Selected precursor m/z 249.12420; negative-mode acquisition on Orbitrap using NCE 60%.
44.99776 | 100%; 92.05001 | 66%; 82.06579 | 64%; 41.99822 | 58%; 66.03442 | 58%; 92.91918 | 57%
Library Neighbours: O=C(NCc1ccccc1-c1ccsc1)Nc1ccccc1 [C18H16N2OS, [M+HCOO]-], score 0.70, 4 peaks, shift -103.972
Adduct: [M-H]-
Candidate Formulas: C11H20F2N2S (-0.2 ppm), C13H18N2O3 (-1.1 ppm), C8H19ClN6O (+2.4 ppm), C7H19N6O2P (+3.1 ppm)
Formula: C13H18N2O3
Diagnostic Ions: 41.99822 = cyanate
Smiles: Cc1cccnc1C(=O)NC(CC(C)C)C(=O)O
